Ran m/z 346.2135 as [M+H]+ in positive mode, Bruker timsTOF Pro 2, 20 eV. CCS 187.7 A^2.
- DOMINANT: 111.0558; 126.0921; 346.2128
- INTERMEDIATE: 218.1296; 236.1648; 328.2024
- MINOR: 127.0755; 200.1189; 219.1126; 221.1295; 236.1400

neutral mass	345.2052
precursor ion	C19H28N3O3+
fragments	328.2024 C19H26N3O2+; 236.1648 C14H22NO2+; 218.1296 C12H16N3O+; 126.0921 C7H12NO+; 111.0558 C5H7N2O+
neutral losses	H2O (water) to 328.2024
formula	C19H27N3O3
rdbe	8
groups	amide, phenol, pyridine
smiles	O=C(CC1CCCC1)NC1CCC(C(=O)Nc2cnccc2O)CC1
name	4-(2-cyclopentylacetamido)-N-(4-hydroxypyridin-3-yl)cyclohexane-1-carboxamide
